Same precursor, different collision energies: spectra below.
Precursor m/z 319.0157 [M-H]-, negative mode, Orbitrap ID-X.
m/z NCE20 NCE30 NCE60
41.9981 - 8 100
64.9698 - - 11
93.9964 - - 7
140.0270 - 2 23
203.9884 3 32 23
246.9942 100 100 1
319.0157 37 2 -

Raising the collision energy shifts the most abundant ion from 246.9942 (C8H8ClN2O3S-) to 41.9981 (CNO-).
1. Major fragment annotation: 246.9942 C8H8ClN2O3S-, 203.9884 C7H7ClNO2S-, 64.9698 HO2S-, 41.9981 CNO-
2. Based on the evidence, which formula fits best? C11H13ClN2O5S
3. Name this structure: 3-(N-methyl-3-carbamoyl-5-chlorobenzenesulfonamido)propanoic acid
4. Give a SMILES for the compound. CN(CCC(=O)O)S(=O)(=O)c1cc(Cl)cc(C(N)=O)c1
